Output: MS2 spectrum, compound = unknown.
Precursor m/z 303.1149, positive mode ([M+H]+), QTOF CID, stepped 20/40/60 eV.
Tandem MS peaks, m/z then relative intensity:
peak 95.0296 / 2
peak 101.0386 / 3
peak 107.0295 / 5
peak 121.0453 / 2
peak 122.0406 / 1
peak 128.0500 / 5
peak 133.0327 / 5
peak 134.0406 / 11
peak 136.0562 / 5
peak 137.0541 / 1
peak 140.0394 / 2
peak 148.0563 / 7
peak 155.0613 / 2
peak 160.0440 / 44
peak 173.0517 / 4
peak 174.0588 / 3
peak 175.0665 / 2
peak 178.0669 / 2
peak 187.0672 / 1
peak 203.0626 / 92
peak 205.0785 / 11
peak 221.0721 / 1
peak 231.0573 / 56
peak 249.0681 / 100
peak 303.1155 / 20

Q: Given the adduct [M+H]+, what is the neutral mass? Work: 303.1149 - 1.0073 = 302.1076 Da.
Formula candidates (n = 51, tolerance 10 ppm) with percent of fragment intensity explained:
C17H19O3P +1.5 ppm, 84%
C7H17F2N6O3P +2.8 ppm, 96%
C16H15FN2O3 +3.2 ppm, 97%
Parsimony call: C16H15FN2O3 (+3.2 ppm, RDBE 10) beats C7H17F2N6O3P, which covers the fragments equally but needs more heteroatom kinds.
Peak-by-peak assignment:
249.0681 C12H10FN2O3+, loss of C4H6
231.0573 C12H8FN2O2+, loss of C4H8O
205.0785 C11H10FN2O+, loss of C5H6O2
203.0626 C11H8FN2O+, loss of C5H8O2
174.0588 C10H7FN2+, loss of C6H9O3
173.0517 C10H6FN2+, loss of C6H10O3
160.0440 C9H5FN2+, loss of C7H11O3
Annotation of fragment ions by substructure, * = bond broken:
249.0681 *OC(=O)c1nn(-c2ccccc2F)c(C)cc1=O
231.0573 *C(=O)c1nn(-c2ccccc2F)c(C)cc1=O
205.0785 *c1nn(-c2ccccc2F)c(C)cc1=O
203.0626 *c1nn(-c2ccccc2F)c(C)cc1=O
This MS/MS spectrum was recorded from Cc1cc(=O)c(C(=O)OCC2CC2)nn1-c1ccccc1F, which has the formula C16H15FN2O3.
